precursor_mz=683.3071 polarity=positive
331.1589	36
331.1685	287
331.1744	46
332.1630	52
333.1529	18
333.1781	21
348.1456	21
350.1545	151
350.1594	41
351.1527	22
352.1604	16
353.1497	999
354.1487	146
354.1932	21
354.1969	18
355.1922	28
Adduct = [2M+Na]+
Formula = C19H18N6
Rdbe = 14
Instrument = Bruker timsTOF Pro 2
Collision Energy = 20 eV
Ccs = 253.6
